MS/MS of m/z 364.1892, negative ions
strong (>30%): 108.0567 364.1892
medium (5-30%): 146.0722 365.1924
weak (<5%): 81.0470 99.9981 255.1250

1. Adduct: [M-H]-
2. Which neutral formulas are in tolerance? C19H23N7O (+0.2 ppm), C17H33FNO2PS (+3.0 ppm), C13H28ClN7O3 (+6.2 ppm), C10H26F3N7O4 (-9.2 ppm); 43 CHNOPSFCl formulas within 10 ppm
3. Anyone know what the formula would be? C19H23N7O
4. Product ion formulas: 146.0722 C8H8N3-; 108.0567 C5H6N3-
5. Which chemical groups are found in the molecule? amide, pyrrolidine, pyrazole, pyrimidine
6. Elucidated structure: c1(C(=O)N2CCCC2Cn2cc(C3CC3)nn2)cnc2cc(C)nn2c1C
7. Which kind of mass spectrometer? Bruker timsTOF Pro 2
8. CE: stepped 20/40/60 eV
9. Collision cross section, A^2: 188.4
